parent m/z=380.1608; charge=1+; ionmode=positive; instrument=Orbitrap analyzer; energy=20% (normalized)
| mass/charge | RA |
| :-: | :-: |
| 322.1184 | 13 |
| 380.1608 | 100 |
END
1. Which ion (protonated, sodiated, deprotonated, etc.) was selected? [M+H]+
2. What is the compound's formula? C21H21N3O4
3. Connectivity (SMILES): C#Cc1cccc(Nc2ncnc3cc(OCCOC)c(OCCO)cc23)c1
